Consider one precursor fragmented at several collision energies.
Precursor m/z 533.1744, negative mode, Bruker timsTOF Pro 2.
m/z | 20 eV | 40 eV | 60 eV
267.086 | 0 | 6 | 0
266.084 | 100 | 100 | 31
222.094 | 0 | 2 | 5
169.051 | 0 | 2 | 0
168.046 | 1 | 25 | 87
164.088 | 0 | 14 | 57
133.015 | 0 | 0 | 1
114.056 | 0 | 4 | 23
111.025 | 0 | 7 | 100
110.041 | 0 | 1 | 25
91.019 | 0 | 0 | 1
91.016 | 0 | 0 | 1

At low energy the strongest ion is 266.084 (C13H13FNO4-), but at high energy 111.025 (C6H4FO-) outgrows it.
- So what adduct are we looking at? [2M-H]-
- Determine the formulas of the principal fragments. 266.084 C13H13FNO4-, 168.046 C8H7FNO2-, 164.088 C10H11FN-, 114.056 C5H8NO2-, 111.025 C6H4FO-
- Elemental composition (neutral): C13H14FNO4
- Annotation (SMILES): O=C(O)C1CCN(C(=O)COc2cccc(F)c2)C1
